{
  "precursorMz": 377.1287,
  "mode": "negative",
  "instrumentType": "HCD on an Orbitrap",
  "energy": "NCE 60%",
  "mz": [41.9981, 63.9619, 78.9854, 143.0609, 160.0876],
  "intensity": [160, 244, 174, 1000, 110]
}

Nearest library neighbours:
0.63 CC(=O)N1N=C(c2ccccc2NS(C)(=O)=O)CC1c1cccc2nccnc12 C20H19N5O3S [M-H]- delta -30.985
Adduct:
[M-H]-
Anyone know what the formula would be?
C17H22N4O4S
Hallmark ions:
41.9981 = cyanate
Putative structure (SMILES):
C(C)(NC(=O)N1CCOC2(CCS(=O)(=O)C2)C1)c1nc2ccccc2[nH]1
